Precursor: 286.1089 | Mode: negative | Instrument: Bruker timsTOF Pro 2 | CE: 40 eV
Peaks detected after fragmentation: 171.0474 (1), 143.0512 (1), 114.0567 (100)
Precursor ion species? [M-H]-. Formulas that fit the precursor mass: C8H19ClFN5O3 (+0.5 ppm), C16H17NO4 (+1.5 ppm), C14H19F2NOS (+2.2 ppm), C11H17F4NO3 (+6.0 ppm); 31 CHNOPSFCl formulas within 10 ppm. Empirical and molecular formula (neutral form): C16H17NO4. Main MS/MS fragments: 114.0567 C5H8NO2-. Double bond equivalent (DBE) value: 9. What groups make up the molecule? carboxylic acid, amide, benzene ring, pyrrolidine, furan. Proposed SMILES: OC(=O)C1CCCN1C(=O)Cc1coc2cc(C)ccc12. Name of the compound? 1-[2-(6-methyl-1-benzofuran-3-yl)acetyl]pyrrolidine-2-carboxylic acid.
